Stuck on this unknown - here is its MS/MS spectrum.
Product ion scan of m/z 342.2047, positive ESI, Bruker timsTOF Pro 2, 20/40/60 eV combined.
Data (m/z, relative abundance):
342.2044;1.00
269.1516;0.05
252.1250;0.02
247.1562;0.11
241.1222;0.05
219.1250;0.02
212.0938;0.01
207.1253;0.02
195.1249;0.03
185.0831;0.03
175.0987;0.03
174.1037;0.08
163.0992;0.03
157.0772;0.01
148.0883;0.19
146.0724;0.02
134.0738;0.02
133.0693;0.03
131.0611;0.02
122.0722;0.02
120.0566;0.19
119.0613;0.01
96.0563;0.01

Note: [M+H]+ assumed; M = 342.2047 - 1.0073 = 341.1974 Da.
Candidates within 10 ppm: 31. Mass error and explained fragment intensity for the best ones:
C14H24FN7O2 -0.4 ppm, 91%
C15H28N5O2P -1.9 ppm, 91%
C17H23N7O +3.0 ppm, 100%
C21H27NO3 -4.9 ppm, 89%
We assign C17H23N7O, which fits the MS/MS peaks best (+3.0 ppm; RDBE = 10).
Breaking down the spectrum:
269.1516 C14H17N6+, loss of C3H7NO
247.1562 C13H19N4O+, loss of C4H5N3
241.1222 C12H13N6+, loss of C5H11NO
195.1249 C9H15N4O+, loss of C8H9N3
185.0831 C10H9N4+, loss of C7H15N3O
174.1037 C10H12N3+, loss of C7H12N4O
148.0883 C8H10N3+, loss of C9H14N4O
120.0566 C6H6N3+, loss of C11H18N4O
Which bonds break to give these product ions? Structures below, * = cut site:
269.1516 *c1nc(C)c(C)c(N2CCC(Nc3ncccn3)C2)n1
247.1562 *C1CCN(c2nc(C(=O)N(C)C)nc(C)c2C)C1
195.1249 *N(*)c1nc(C(=O)N(C)C)nc(C)c1C
174.1037 *c1nc(C)c(C)c(N2CCC(*)C2)n1
Formula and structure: C17H23N7O; Cc1nc(C(=O)N(C)C)nc(N2CCC(Nc3ncccn3)C2)c1C
